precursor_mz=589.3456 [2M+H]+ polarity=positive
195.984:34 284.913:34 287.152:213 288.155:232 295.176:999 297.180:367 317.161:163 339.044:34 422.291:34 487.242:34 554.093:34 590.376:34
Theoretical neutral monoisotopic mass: 294.1692. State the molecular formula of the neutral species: C14H22N4O3. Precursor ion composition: C28H45N8O6+. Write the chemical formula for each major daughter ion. 295.176 C14H23N4O3+. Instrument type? Bruker timsTOF Pro 2. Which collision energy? 20 eV. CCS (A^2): 229.8.
